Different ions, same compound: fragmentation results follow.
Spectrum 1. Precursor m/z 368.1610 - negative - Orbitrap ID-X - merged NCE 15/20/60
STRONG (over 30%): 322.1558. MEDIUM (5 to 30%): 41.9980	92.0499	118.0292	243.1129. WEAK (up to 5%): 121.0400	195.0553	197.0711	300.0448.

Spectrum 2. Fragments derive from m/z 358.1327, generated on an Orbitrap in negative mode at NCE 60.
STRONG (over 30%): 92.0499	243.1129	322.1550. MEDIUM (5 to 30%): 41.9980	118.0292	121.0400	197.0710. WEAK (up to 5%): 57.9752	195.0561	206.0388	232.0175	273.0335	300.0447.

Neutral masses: 323.1628 from 368.1610 as [M+HCOO]-, 323.1633 from 358.1327 as [M+Cl]-.
1. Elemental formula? C19H21N3O2
2. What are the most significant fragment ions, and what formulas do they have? from the [M+Cl]- precursor, 322.1550 C19H20N3O2-; 243.1129 C14H15N2O2-; 118.0292 C7H4NO-; 92.0499 C6H6N-; 41.9980 CNO-
3. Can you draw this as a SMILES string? O=C(Nc1cccc(C(=O)NC2CCCCC2)c1)c1cccnc1
